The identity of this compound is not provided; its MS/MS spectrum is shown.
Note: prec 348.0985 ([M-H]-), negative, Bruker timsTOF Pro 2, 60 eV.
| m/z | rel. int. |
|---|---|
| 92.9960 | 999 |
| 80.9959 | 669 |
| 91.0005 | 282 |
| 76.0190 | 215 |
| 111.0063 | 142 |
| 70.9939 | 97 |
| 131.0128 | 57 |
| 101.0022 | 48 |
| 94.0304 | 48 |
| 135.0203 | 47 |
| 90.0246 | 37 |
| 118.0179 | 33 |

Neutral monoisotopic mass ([M-H]-): 348.0985 + 1.0073 = 349.1058 Da
We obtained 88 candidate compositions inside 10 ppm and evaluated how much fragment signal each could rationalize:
C16H19ClF3NO2 +0.4 ppm, 100%
C15H19F3NO3P +0.9 ppm, 100%
C14H15F4N3O3 +2.4 ppm, 100%
Coverage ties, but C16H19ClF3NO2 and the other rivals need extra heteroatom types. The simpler C14H15F4N3O3 is right (+2.4 ppm; RDBE 7).
Sub-formulas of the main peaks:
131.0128 C3H3F4O-, loss of C11H11N3O2
111.0063 C3H2F3O-, loss of C11H12FN3O2
101.0022 C2HF4-, loss of C12H13N3O3
92.9960 C3F3-, loss of C11H14FN3O3
91.0005 C3HF2O-, loss of C11H13F2N3O2
80.9959 C2F3-, loss of C12H14FN3O3
76.0190 C5H2N-, loss of C9H12F4N2O3
Everything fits N-(1-methyl-5-oxopyrrolidin-3-yl)-6-(2,2,3,3-tetrafluoropropoxy)pyridine-3-carboxamide, C14H15F4N3O3, SMILES CN1CC(NC(=O)c2ccc(OCC(F)(F)C(F)F)nc2)CC1=O.
